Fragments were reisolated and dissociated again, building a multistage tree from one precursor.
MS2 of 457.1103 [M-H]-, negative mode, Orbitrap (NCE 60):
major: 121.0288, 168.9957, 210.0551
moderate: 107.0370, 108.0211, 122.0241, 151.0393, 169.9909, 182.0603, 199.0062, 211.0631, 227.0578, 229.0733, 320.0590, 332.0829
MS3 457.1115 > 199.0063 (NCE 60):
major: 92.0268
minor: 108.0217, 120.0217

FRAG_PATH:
C19H25N2O7S2- -(C11H18N2O3S)-> C8H7O4S-
Q: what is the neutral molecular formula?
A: C19H26N2O7S2
Q: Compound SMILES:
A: CCN(CC)S(=O)(=O)c1ccc(OC)c(NS(=O)(=O)c2cc(OC)ccc2OC)c1
